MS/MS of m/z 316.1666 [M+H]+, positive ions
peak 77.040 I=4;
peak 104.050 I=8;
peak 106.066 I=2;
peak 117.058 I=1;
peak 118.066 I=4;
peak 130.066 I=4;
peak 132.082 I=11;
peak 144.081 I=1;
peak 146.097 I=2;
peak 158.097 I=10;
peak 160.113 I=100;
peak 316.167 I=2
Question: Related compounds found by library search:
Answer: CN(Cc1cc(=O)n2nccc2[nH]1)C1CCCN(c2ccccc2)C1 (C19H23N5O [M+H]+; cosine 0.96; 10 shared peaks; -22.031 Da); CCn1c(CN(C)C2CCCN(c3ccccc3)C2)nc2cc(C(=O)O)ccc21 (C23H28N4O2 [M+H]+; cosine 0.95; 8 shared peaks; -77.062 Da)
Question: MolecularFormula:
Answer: C17H21N3O3
Question: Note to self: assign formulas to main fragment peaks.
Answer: 160.113 C11H14N+, 158.097 C11H12N+, 132.082 C9H10N+, 130.066 C9H8N+, 104.050 C7H6N+
Question: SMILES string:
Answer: CN(Cc1nc(C(=O)O)co1)C1CCCN(c2ccccc2)C1
Question: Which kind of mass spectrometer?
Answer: Bruker timsTOF Pro 2
Question: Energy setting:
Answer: 20/40/60 eV combined
Question: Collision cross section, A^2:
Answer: 168.2
